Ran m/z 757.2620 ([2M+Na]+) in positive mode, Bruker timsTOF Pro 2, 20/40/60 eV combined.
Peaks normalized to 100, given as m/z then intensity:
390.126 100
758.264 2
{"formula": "C20H21N3O2S"}
